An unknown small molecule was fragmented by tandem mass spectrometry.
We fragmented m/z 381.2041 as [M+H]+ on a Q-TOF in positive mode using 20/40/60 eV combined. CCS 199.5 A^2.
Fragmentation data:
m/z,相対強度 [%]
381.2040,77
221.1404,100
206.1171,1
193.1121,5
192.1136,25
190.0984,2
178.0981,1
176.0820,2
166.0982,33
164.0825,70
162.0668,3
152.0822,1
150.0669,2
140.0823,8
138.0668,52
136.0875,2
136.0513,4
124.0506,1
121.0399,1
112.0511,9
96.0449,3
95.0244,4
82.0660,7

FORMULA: C20H24N6O2
GROUPS: tertiary amine; aniline nitrogen; benzene ring; piperazine; pyrimidine
SMILES: c1(CN2CCN(c3nccc(OCC)n3)CC2)nc2ccccc2c(=O)n1C
